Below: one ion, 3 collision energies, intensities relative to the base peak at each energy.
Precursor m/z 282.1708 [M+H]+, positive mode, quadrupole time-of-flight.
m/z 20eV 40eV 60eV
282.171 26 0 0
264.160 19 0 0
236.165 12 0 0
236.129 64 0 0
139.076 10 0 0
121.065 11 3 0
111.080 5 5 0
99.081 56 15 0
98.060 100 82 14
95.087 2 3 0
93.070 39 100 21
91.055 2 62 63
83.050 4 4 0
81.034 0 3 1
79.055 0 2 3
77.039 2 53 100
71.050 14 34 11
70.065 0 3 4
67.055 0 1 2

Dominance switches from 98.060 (C5H8NO+) to 77.039 (C6H5+) across the collision energy range.
Molecular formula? C15H23NO4. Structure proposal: CCOC1(C(=O)NC2CC3CC(C(=O)O)CC32)CCC1.
